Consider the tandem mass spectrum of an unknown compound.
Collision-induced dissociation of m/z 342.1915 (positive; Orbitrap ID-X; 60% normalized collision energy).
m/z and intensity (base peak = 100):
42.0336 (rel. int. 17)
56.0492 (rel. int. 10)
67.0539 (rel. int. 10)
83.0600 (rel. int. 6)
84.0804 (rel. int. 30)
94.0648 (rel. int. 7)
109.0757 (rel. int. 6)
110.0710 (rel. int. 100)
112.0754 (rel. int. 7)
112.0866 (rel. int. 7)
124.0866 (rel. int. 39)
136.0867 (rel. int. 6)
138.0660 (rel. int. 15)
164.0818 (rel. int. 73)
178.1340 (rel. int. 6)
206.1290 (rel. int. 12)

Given [M+H]+, one obtains M = 342.1915 - 1.0073 = 341.1842 Da.
Taking C18H23N5O2 from the 16 candidates at 5 ppm (-2.8 ppm error, RDBE 10).
Explaining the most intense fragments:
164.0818 C8H10N3O+, loss of C10H14N2O
124.0866 C6H10N3+, loss of C12H14N2O2
110.0710 C5H8N3+, loss of C13H16N2O2
84.0804 C5H10N+, loss of C13H14N4O2; tetrahydropyridinium (piperidine type)
42.0336 C2H4N+, loss of C16H20N4O2
Bond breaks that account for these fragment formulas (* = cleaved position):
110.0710 *N(C)c1cnn(C)c1
84.0804 *C1CCCN(*)C1
We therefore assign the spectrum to CN(C(=O)C1CCCN(C(=O)Nc2ccccc2)C1)c1cnn(C)c1, a compound of formula C18H23N5O2.
Why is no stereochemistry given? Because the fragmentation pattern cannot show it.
